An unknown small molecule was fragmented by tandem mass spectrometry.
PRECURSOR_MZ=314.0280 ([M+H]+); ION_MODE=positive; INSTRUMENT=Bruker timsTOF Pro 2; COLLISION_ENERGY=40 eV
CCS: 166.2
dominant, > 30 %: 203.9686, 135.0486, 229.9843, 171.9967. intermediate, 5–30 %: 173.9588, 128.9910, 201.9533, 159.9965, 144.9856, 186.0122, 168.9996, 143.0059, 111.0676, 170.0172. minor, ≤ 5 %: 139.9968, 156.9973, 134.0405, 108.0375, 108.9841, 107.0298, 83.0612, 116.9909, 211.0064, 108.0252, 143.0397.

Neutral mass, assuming [M+H]+: 314.0280 - 1.0073 = 313.0207 Da.
Formula: C11H9ClFN5OS, +2.2 ppm, RDBE 9 (one of 73 candidates at 10 ppm).
Major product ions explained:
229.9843 C9H6ClFNOS+, loss of C2H4N4
203.9686 C7H4ClFNOS+, loss of C4H6N4
201.9533 C7H2ClFNOS+, loss of C4H8N4
173.9588 C6H2ClFNS+, loss of C5H8N4O
139.9968 C6H3FNS+, loss of C5H7ClN4O
For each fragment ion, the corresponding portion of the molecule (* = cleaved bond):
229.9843 *C(C)Sc1nc2cc(F)cc(Cl)c2o1
203.9686 *Sc1nc2cc(F)cc(Cl)c2o1
201.9533 *Sc1nc2cc(F)cc(Cl)c2o1
In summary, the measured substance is CC(Sc1nc2cc(F)cc(Cl)c2o1)c1nnnn1C, of composition C11H9ClFN5OS.
